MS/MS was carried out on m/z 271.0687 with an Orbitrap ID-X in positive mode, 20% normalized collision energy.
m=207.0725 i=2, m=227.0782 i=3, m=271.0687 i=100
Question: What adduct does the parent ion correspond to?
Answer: [M+H]+
Question: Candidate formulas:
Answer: C12H9F3N2O2 (-0.7 ppm), C17H12ClF (+1.0 ppm), C13H13F2O2P (-2.6 ppm), C9H16ClFN2O2S (+3.4 ppm), C8H19N2O2PS2 (-4.2 ppm); 19 CHNOPSFCl formulas within 5 ppm
Question: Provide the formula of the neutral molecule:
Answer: C12H9F3N2O2
Question: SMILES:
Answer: Cc1nn(-c2ccccc2)c(C(F)(F)F)c1C(=O)O
